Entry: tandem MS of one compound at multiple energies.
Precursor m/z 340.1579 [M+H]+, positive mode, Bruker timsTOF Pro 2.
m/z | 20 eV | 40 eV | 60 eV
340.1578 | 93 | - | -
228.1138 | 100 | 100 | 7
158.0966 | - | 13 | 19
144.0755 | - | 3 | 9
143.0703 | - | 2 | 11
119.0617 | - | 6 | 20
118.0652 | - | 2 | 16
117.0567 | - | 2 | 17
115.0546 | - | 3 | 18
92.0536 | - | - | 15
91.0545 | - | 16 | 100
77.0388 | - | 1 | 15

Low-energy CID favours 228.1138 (C13H14N3O+), whereas high-energy CID favours 91.0545 (C7H7+).
1. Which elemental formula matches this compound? C18H18FN5O
2. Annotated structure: Cc1nc(C(=O)Nc2ccc(F)nc2)nn1-c1ccccc1C(C)C
